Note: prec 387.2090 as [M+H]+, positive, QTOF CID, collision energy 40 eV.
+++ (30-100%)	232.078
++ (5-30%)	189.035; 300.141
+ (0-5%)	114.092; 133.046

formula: C22H27FN2O3
groups: amide, tertiary amine, benzene ring, morpholine, furan, aryl fluoride
smiles: O=C(c1ccc(-c2ccc(F)cc2)o1)N(CCN1CCOCC1)C1CCCC1
name: N-cyclopentyl-5-(4-fluorophenyl)-N-[2-(morpholin-4-yl)ethyl]furan-2-carboxamide
